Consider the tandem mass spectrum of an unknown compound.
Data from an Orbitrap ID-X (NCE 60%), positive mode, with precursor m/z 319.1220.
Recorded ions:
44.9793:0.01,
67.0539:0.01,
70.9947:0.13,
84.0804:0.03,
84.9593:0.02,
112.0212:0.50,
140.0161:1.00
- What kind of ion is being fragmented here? [M+H]+
- Which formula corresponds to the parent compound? C15H18N4O2S
- Identify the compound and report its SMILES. Cc1nc(C)c(C(=O)N2CCCC(Oc3cccnn3)C2)s1
